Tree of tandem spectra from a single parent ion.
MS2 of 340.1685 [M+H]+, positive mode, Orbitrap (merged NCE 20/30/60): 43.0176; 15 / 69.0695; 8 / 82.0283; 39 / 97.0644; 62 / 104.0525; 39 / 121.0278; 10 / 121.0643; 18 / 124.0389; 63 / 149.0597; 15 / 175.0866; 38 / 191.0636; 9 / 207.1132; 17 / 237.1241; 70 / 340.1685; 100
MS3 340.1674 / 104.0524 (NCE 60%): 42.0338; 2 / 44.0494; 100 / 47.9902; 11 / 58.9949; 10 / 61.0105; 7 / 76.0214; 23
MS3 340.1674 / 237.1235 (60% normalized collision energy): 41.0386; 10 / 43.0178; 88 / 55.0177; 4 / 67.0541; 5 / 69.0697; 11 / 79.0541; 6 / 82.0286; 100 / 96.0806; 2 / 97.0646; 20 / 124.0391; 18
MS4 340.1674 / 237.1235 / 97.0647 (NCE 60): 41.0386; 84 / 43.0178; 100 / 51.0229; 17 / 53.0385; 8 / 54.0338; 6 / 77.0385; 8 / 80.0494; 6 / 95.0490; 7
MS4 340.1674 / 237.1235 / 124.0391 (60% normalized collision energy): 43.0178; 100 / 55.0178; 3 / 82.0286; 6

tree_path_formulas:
C16H26N3O3S+, minus C12H16N2O3 gives C4H10NS+
C16H26N3O3S+, minus C4H9NS gives C12H17N2O3+, minus C6H8N2O2 gives C6H9O+
C16H26N3O3S+, minus C4H9NS gives C12H17N2O3+, minus C6H11NO gives C6H6NO2+
What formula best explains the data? C16H25N3O3S. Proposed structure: Cc1noc(C)c1C(=O)NCC1(N2CCSCC2)CCOCC1.
